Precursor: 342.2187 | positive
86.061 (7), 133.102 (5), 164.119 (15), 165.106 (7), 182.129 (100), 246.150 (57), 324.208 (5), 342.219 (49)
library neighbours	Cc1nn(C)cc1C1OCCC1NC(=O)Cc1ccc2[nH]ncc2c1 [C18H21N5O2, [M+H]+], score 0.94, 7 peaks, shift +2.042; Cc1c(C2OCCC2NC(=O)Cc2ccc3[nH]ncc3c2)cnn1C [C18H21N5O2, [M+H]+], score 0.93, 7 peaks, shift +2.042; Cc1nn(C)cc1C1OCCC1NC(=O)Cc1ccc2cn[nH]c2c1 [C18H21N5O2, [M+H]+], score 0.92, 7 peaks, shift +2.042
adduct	[M+H]+
formula	C20H27N3O2
neutral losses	H2O (water) to 324.208
smiles	N(C(=O)Cc1cccc(C(C)C)c1)C1CCOC1c1cn(C)nc1C
instrument	Bruker timsTOF Pro 2
collision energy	20 eV
ccs	190.1
